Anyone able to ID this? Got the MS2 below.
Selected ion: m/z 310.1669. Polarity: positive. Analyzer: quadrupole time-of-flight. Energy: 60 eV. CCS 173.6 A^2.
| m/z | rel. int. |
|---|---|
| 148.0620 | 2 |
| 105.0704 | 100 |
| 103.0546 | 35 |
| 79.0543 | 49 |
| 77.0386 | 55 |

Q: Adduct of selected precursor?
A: [M+H]+
Q: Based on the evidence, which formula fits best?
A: C17H19N5O
Q: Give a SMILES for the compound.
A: c12ncnc(NCc3cccc(C)c3OC)c1ncn2C1CC1
